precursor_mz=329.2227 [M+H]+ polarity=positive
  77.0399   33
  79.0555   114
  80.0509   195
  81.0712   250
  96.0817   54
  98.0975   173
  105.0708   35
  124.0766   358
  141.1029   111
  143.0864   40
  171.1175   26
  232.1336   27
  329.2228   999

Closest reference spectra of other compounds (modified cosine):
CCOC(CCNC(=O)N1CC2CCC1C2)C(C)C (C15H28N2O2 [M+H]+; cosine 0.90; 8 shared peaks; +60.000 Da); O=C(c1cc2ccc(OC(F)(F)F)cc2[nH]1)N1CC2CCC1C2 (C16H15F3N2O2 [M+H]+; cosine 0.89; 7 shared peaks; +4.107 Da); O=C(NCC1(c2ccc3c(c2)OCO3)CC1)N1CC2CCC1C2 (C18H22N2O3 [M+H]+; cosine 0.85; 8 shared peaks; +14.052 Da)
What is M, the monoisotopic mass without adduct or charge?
328.2151
Empirical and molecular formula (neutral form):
C20H28N2O2
Proposed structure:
Cc1ccc(C2(CNC(=O)N3CC4CCC3C4)CCOCC2)cc1
Instrument:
Bruker timsTOF Pro 2
Collision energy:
20/40/60 eV combined
CCS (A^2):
181.1
